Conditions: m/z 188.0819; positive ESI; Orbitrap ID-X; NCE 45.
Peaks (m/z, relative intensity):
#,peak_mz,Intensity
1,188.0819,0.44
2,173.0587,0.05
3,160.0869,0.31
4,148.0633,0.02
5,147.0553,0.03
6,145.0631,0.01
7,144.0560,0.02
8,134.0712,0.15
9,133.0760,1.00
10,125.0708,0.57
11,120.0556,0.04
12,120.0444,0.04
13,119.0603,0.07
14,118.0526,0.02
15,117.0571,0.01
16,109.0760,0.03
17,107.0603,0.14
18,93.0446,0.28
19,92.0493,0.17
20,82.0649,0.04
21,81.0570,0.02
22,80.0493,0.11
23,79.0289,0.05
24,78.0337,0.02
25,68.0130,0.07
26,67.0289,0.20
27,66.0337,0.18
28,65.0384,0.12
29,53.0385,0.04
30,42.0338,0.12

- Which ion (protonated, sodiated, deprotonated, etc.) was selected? [M+H-H2O]+
- Based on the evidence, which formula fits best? C10H11N3O2
- 2D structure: Cc1cc(C)n2nc(C)c(C(=O)O)c2n1
- Compound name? 2,5,7-trimethylpyrazolo[1,5-a]pyrimidine-3-carboxylic acid
